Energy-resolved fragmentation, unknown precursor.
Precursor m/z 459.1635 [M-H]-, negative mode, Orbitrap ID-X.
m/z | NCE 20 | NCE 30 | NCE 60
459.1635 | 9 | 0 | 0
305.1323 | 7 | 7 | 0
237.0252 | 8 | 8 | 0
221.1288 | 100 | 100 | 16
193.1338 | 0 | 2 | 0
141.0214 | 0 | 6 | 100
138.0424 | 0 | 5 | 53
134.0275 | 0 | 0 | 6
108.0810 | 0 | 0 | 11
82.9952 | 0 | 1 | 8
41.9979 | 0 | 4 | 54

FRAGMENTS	221.1288 C12H17N2O2-, 41.9979 CNO-
FORMULA	C23H29ClN4O2S
SMILES	Cc1ncc(Cl)cc1NCc1ccc(C(=O)NC(CC2CCCC2)C(=O)NC2CC2)s1
